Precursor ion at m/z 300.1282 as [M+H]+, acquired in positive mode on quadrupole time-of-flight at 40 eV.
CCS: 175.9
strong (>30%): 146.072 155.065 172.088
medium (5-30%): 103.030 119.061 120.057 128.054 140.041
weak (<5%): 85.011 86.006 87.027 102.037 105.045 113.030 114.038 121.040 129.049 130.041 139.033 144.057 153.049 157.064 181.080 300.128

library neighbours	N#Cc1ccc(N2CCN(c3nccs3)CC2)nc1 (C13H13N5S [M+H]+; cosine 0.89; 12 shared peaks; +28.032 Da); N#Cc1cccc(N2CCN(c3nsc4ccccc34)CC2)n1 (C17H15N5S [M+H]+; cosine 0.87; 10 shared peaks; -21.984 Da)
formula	C15H17N5S
fragments	172.088 C10H10N3+; 155.065 C7H11N2S+; 146.072 C8H8N3+; 144.057 C8H6N3+; 140.041 C6H8N2S+; 120.057 C6H6N3+; 119.061 C7H7N2+; 103.030 C6H3N2+
smiles	CCc1cnc(N2CCN(c3ccc(C#N)cn3)CC2)s1
